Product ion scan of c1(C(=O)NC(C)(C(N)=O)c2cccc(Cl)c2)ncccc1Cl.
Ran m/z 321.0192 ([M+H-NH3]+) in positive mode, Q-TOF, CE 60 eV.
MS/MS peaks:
mz = [75.0094, 76.0182, 91.0543, 110.0715, 111.9951, 112.9909]
intensity = [4, 31, 5, 7, 100, 7]
ion = ["C5HN+", "C5H2N+", "", "", "C5H3ClN+", ""]
Collision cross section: 175.0
